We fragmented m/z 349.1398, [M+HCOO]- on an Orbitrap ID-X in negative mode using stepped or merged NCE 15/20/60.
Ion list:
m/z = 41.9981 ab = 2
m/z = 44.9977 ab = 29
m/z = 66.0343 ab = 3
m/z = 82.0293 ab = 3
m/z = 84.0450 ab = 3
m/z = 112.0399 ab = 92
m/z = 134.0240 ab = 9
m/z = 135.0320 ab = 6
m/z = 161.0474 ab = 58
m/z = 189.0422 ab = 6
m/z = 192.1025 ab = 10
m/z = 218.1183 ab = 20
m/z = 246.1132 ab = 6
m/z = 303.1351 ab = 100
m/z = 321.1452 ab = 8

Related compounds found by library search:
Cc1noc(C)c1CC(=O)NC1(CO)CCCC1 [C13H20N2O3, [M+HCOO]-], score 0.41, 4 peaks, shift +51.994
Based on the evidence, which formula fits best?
C16H20N2O4
MS2 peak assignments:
303.1351 C16H19N2O4-, 246.1132 C14H16NO3-, 218.1183 C13H16NO2-, 192.1025 C11H14NO2-, 161.0474 C9H7NO2-, 134.0240 C7H4NO2-, 112.0399 C5H6NO2-, 44.9977 CHO2-
Functional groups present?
lactone; urea; benzene ring; morpholine; pyrrolidine
Canonical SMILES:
CCCCOc1ccc(NC(=O)N2CC3CC2C(=O)O3)cc1
